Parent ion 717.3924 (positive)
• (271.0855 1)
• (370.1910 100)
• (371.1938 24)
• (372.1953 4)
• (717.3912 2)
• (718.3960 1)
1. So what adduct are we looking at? [2M+Na]+
2. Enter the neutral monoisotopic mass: 347.2009
3. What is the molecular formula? C19H26FN3O2
4. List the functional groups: amide, urea, benzene ring, aryl fluoride
5. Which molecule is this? 1-cyclohexyl-3-[4-(5-fluoro-2,3-dihydro-1H-indol-1-yl)-4-oxobutyl]urea
6. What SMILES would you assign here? O=C(NCCCC(=O)N1CCc2cc(F)ccc21)NC1CCCCC1
7. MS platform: Bruker timsTOF Pro 2
8. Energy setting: 20/40/60 eV combined
9. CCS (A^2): 265.8
